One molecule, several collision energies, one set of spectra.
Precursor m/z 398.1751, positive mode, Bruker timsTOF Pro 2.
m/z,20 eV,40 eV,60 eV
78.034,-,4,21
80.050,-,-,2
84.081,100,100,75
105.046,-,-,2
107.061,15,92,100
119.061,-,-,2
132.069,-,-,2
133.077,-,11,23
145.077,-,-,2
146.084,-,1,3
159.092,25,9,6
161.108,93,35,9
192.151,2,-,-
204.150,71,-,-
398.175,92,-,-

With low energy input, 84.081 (C5H10N+) is the prominent product ion; with high energy input, 107.061 (C6H7N2+) is.
ADDUCT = [M+H]+
FRAGMENTS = 204.150 C12H18N3+, 161.108 C10H13N2+, 159.092 C10H11N2+, 133.077 C8H9N2+, 107.061 C6H7N2+, 84.081 C5H10N+, 78.034 C5H4N+
FORMULA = C21H24ClN5O
SMILES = CN(CCc1nc(-c2ccc(Cl)cc2)no1)C1CCN(c2ccccn2)CC1
NAME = N-{2-[3-(4-chlorophenyl)-1,2,4-oxadiazol-5-yl]ethyl}-N-methyl-1-(pyridin-2-yl)piperidin-4-amine
